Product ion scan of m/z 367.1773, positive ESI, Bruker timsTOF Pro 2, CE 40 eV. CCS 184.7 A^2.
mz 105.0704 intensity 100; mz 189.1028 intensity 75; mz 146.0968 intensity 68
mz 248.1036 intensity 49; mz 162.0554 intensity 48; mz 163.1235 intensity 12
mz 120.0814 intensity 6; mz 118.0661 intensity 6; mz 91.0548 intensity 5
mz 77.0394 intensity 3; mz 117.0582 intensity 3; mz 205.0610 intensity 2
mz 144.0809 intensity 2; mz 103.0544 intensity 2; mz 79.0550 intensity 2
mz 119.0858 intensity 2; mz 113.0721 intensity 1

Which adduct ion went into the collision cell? [M+H]+
Top-ranked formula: C20H22N4O3
MS2 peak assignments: 248.1036 C12H14N3O3+, 189.1028 C11H13N2O+, 162.0554 C9H8NO2+, 146.0968 C10H12N+, 105.0704 C8H9+
Do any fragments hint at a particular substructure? 91.0548 = benzyl/tropylium; 77.0394 = phenyl
Deduced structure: O=C(NCCN1Cc2ccccc2C1)NCCn1c(=O)oc2ccccc21
